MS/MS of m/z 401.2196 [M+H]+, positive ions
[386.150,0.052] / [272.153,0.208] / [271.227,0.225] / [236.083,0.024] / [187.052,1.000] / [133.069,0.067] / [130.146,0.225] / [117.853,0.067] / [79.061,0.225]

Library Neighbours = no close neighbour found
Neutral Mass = 400.2111
Formula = C21H28N4O4
Smiles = Cc1noc(-c2ccccc2C(=O)NC2CCN(C(=O)OC(C)(C)C)C(C)C2)n1
Name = tert-butyl 2-methyl-4-[2-(3-methyl-1,2,4-oxadiazol-5-yl)benzamido]piperidine-1-carboxylate
Instrument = Bruker timsTOF Pro 2
Collision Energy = 40 eV
Ccs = 282.5
